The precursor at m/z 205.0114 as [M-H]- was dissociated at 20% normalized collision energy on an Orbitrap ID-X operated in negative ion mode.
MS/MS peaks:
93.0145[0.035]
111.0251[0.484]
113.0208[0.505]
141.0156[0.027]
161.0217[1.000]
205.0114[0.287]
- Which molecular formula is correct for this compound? C8H5F3O3
- Deduced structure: O=C(O)c1cc(F)cc(OC(F)F)c1
- Can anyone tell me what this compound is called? 3-(difluoromethoxy)-5-fluorobenzoic acid
